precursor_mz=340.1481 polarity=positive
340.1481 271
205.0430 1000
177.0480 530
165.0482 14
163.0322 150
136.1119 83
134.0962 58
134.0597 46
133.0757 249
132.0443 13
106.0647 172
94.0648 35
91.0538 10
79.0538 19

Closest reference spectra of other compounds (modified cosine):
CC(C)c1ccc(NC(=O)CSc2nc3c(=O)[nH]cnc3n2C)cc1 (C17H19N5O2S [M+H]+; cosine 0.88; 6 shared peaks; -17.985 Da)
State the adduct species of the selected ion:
[M+H]+
Which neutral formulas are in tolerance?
C19H21N3OS (+0.9 ppm), C18H23ClFNO2 (+2.0 ppm), C17H23FNO3P (+2.6 ppm), C14H16F3N7 (-3.3 ppm), C13H24Cl2FN5 (+4.6 ppm); 24 CHNOPSFCl formulas within 5 ppm
What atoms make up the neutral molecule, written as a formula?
C19H21N3OS
Give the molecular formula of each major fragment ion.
205.0430 C10H9N2OS+, 177.0480 C9H9N2S+, 133.0757 C8H9N2+
Structure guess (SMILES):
Cc1cccc2[nH]c(SCC(=O)N(c3ccccc3)C(C)C)nc12
Instrument:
Orbitrap ID-X
Energy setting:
NCE 20/30/60 merged
